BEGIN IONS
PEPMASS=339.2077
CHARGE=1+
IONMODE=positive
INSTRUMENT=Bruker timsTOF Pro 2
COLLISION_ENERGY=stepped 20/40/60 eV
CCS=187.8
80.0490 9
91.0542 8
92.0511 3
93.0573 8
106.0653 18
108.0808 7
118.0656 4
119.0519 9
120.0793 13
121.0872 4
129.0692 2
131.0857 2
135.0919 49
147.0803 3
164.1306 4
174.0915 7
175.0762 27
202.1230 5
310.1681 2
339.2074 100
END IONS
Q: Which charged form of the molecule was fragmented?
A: [M+H]+
Q: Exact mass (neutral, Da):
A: 338.1994
Q: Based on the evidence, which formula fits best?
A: C21H26N2O2
Q: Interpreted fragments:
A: 175.0762 C11H11O2+; 135.0919 C8H11N2+; 120.0793 C8H10N+; 106.0653 C7H8N+; 80.0490 C5H6N+
Q: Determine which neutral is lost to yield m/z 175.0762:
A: C10H16N2
Q: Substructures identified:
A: amide, benzene ring, pyridine
Q: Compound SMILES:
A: CCC(c1ccncc1)N(CC)C(=O)c1cccc(C2CCOC2)c1
